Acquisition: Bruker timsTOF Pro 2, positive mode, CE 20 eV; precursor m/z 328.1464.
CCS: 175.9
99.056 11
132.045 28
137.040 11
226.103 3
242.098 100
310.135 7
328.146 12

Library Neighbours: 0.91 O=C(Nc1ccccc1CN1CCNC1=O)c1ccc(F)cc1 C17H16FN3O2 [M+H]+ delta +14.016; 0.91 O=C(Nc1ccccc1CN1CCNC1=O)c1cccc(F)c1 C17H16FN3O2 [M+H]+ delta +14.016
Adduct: [M+H]+
Candidate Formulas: C18H18FN3O2 (+2.5 ppm), C21H17N3O (+6.0 ppm), C16H26NO2PS (-9.4 ppm), C8H22FN9S2 (-9.9 ppm); 44 CHNOPSFCl formulas within 10 ppm
Formula: C18H18FN3O2
Fragments: 310.135 C18H17FN3O+, 242.098 C15H13FNO+, 226.103 C15H13FN+, 137.040 C8H6FO+, 99.056 C4H7N2O+
Groups: amide; urea; benzene ring; aryl fluoride
Smiles: Cc1ccc(F)c(C(=O)Nc2ccccc2CN2CCNC2=O)c1
